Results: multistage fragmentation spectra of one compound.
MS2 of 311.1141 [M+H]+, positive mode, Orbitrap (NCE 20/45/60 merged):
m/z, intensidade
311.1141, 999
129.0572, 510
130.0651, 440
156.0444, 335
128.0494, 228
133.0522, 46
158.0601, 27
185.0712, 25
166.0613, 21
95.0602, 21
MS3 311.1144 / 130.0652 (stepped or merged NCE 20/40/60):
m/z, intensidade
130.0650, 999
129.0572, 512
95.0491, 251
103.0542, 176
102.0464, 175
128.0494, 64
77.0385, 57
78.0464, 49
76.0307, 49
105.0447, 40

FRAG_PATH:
C16H15N4O3+, minus C7H7N3O3 gives C9H8N+
FORMULA: C16H14N4O3
SMILES: O=C1NC(=O)N2CCN(C(=O)c3ccnc4ccccc34)CC12
